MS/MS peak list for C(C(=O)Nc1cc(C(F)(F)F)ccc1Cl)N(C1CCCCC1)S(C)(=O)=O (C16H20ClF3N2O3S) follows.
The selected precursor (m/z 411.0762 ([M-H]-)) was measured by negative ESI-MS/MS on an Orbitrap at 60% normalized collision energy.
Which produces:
**ABUNDANT [> 30 %]** 78.985	193.998	216.069
**LESS ABUNDANT [5–30 %]** 60.975	63.962	158.021
**LOW ABUNDANCE [≤ 5 %]** 138.015	176.074	333.098
